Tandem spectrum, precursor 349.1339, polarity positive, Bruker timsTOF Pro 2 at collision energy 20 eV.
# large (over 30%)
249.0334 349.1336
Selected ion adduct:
[M+H]+
Possible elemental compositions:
C17H26Cl2O3 (+2.1 ppm), C16H20N4O3S (+2.9 ppm), C14H17FN8S (-4.2 ppm); 87 CHNOPSFCl formulas within 10 ppm
Formula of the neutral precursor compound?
C16H20N4O3S
Calculated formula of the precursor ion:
C16H21N4O3S+
Can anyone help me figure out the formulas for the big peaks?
249.0334 C11H9N2O3S+
Structure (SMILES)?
CC1CN(C(=O)c2cnn(-c3ccccc3S(C)(=O)=O)c2)CCN1
